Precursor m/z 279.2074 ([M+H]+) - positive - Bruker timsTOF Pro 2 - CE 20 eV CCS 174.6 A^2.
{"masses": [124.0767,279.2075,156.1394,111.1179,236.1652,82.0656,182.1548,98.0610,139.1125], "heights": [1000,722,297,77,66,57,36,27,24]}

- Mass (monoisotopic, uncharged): 278.1994
- Which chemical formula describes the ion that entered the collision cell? C16H27N2O2+
- What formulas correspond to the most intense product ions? 236.1652 C14H22NO2+, 182.1548 C11H20NO+, 156.1394 C9H18NO+, 124.0767 C7H10NO+, 111.1179 C8H15+, 82.0656 C5H8N+
- m/z 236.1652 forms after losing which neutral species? C2H5N
- What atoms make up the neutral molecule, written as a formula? C16H26N2O2
- What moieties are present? amide
- Any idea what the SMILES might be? C1(CC)CCC(C(=O)NC(C)c2c(C)noc2C)CC1
